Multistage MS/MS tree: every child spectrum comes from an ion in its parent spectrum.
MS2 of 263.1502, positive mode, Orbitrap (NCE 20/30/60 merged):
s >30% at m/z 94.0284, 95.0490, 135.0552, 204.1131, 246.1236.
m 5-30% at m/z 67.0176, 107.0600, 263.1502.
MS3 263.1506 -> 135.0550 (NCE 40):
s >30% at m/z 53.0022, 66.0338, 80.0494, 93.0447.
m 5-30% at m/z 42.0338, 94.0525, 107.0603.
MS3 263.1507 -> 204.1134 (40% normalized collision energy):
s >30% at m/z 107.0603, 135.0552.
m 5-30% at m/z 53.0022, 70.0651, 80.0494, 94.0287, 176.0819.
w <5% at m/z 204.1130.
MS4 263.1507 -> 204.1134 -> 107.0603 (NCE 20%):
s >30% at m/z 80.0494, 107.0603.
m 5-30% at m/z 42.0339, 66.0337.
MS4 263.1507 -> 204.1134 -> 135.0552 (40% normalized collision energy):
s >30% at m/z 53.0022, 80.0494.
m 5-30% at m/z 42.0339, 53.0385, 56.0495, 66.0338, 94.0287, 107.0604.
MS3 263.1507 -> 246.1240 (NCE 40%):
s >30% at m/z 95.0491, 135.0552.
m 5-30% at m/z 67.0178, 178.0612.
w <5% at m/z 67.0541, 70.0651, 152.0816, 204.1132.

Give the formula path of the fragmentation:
C13H19N4O2+ -(C6H12N2O)-> C7H7N2O+
C13H19N4O2+ -(C2H5NO)-> C11H14N3O+ -(C5H7NO)-> C6H7N2+
C13H19N4O2+ -(C2H5NO)-> C11H14N3O+ -(C4H7N)-> C7H7N2O+
C13H19N4O2+ -(H3N)-> C13H16N3O2+
ADDUCT	[M+H]+
FORMULA	C13H18N4O2
SMILES	Cc1ncc(C(=O)NC2(CC(N)=O)CCC2)c(C)n1
